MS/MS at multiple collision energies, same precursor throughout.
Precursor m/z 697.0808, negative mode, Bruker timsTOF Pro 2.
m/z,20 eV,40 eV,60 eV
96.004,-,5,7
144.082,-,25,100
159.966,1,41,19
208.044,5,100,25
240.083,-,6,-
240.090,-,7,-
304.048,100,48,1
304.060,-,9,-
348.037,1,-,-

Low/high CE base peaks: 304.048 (C15H14NO2S2-) / 144.082 (C10H10N-).
1. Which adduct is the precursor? [2M-H]-
2. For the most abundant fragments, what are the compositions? 304.048 C15H14NO2S2-, 208.044 C10H10NO2S-, 159.966 C5H4O2S2-, 144.082 C10H10N-
3. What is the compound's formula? C16H15NO4S2
4. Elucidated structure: O=C(O)Cc1ccc(S(=O)(=O)N2CC3(CC3)c3ccccc32)s1
